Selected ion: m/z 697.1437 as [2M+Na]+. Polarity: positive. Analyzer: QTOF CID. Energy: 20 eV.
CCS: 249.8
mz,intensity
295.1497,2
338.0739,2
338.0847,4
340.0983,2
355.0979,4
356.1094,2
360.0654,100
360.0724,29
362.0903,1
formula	C16H16FNO4S
